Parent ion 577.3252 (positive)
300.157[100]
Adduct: [2M+Na]+
Neutral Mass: 277.1678
Formula: C16H23NO3
Precursor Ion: C32H46N2NaO6+
Fragments: 300.157 C16H23NNaO3+
Rdbe: 6
Instrument: Bruker timsTOF Pro 2
Collision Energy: 20/40/60 eV combined
Ccs: 258.6
